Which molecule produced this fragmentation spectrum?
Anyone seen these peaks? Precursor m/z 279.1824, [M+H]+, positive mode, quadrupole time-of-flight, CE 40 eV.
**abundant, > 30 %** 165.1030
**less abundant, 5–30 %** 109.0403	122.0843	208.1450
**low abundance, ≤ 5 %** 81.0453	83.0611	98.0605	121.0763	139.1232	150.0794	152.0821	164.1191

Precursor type [M+H]+; M(neutral) = 279.1824 - 1.0073 = 278.1751 Da.
Within 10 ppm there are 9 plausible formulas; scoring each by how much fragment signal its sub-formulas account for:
C11H23FN4O3 -1.1 ppm, 4%
C14H22N4O2 +3.0 ppm, 100%
C9H23ClN8 +6.1 ppm, 88%
C9H20F2N8 -10.0 ppm, 7%
Formula C14H22N4O2 matches the most product ion signal (+3.0 ppm, 6 rings plus double bonds).
With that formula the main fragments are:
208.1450 C11H18N3O+, loss of C3H5NO
165.1030 C9H13N2O+, loss of C5H10N2O
152.0821 C7H10N3O+, loss of C7H13NO
122.0843 C7H10N2+, loss of C7H13N2O2
109.0403 C5H5N2O+, loss of C9H18N2O
Spectrum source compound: n1(C)nc(C(C)(C)C)cc1C(=O)NC1CCN(C)C1=O, C14H22N4O2.
